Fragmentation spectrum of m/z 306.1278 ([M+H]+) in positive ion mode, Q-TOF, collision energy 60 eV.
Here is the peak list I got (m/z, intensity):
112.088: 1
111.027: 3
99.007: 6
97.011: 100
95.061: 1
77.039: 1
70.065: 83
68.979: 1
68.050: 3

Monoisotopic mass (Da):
305.1198
Suggest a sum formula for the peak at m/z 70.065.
C4H8N+
Q: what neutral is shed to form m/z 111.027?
C9H13N3O2
Any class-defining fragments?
70.065 = pyrrolinium (proline/pyrrolidine immonium)
Based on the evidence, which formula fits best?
C15H19N3O2S
Which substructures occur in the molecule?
amide, pyrrolidine, thiophene
Give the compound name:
1-[2-(5-ethyl-1,2,4-oxadiazol-3-yl)pyrrolidin-1-yl]-3-(thiophen-2-yl)propan-1-one
Structure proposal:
CCc1nc(C2CCCN2C(=O)CCc2cccs2)no1
